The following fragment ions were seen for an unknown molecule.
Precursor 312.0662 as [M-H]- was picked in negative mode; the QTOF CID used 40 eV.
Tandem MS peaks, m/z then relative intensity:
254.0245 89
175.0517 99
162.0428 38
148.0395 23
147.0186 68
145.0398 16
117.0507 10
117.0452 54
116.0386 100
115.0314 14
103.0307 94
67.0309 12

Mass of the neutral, [M-H]- basis: 312.0662 + 1.0073 = 313.0735 Da
Taking C12H15N3O5S from the 61 candidates at 10 ppm (+0.8 ppm error, RDBE 7).
Annotated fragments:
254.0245 C9H8N3O4S-, loss of C3H6O
175.0517 C9H7N2O2-, loss of C3H7NO3S
145.0398 C8H5N2O-, loss of C4H9NO4S
117.0452 C7H5N2-, loss of C5H9NO5S
116.0386 C7H4N2-, loss of C5H10NO5S
Each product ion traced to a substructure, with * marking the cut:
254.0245 *NS(=O)(=O)c1ncn2cc(C(=O)OC)ccc12
175.0517 *c1ncn2cc(C(=O)OC)ccc12
145.0398 *C(=O)c1ccc2c(*)ncn2c1
117.0452 *c1ccc2c(*)ncn2c1
These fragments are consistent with methyl 1-{[(2R)-2-hydroxypropyl]sulfamoyl}imidazo[1,5-a]pyridine-6-carboxylate, C12H15N3O5S (COC(=O)c1ccc2c(S(=O)(=O)NCC(C)O)ncn2c1).
